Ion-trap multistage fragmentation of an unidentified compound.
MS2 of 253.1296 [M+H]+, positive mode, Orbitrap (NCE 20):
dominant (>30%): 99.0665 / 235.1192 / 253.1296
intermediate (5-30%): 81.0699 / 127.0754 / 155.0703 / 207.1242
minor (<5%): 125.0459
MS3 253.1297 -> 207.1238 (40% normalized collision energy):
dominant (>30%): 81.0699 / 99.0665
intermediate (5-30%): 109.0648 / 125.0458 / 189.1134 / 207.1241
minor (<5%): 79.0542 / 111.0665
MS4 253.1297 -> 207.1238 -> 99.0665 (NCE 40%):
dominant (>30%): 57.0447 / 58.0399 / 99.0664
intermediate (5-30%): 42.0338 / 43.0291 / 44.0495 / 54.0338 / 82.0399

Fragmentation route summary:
C11H17N4O3+ -(CH2O2)-> C10H15N4O+ -(C7H8O)-> C3H7N4+
1. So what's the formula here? C11H16N4O3
2. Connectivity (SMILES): O=C(O)C1CCCC(C(=O)Nc2n[nH]c(C)n2)C1
